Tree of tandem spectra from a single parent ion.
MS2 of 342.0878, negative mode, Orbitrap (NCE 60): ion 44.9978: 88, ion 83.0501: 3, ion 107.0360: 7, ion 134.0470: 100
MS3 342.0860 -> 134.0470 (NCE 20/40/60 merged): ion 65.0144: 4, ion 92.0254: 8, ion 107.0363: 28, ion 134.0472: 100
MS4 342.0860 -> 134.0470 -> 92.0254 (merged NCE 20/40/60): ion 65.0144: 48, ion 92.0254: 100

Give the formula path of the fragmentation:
C12H16N5O5S- -(C7H12O5S)-> C5H4N5- -(CH2N2)-> C4H2N3-
{"adduct": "[M+HCOO]-", "formula": "C11H15N5O3S", "np_class": "Carbohydrates / Nucleosides / Purine nucleos(t)ides", "name": "2-(6-aminopurin-9-yl)-5-(methylsulfanylmethyl)oxolane-3,4-diol", "smiles": "CSCC1OC(n2cnc3c(N)ncnc32)C(O)C1O"}
